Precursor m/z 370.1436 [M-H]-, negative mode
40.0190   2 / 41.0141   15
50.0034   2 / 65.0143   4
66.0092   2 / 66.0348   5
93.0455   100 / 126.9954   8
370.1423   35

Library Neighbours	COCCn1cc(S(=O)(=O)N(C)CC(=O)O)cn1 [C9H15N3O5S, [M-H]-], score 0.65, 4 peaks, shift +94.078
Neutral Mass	371.1513
Formula	C19H22ClN5O
Class	Phenol ethers
Smiles	N#CNC(=NCCCCCCOc1ccc(Cl)cc1)Nc1ccncc1
Instrument	Orbitrap ID-X, MSn scans merged into one pseudo-MS2
Collision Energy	merged NCE 20/30/40/60
